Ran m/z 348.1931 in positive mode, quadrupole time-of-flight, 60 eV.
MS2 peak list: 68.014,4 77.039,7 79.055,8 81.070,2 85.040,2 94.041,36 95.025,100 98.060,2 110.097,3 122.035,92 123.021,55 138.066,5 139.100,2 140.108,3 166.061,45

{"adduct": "[M+H]+", "formula": "C18H25N3O4", "smiles": "COC1CCC2OCCN(C(=O)c3cnc(OCC4CC4)cn3)C2C1"}
